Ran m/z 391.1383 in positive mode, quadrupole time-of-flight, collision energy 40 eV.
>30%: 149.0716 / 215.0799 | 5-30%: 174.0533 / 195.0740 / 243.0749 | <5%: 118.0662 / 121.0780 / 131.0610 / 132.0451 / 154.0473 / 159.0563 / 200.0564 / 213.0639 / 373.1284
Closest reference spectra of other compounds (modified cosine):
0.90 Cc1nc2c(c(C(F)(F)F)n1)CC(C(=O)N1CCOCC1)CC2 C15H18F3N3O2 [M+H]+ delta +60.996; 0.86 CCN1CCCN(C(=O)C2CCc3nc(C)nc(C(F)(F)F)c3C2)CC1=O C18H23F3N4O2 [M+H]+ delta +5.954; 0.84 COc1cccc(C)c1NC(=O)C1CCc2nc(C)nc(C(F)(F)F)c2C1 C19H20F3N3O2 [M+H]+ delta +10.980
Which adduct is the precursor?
[M+H]+
Neutral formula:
C19H17F3N4O2
Interpreted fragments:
243.0749 C11H10F3N2O+, 215.0799 C10H10F3N2+, 174.0533 C8H7F3N+
Substructure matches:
amide, lactam, benzene ring, pyrimidine, trifluoromethyl
What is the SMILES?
Cc1nc2c(c(C(F)(F)F)n1)CC(C(=O)Nc1cccc3c1C(=O)NC3)CC2
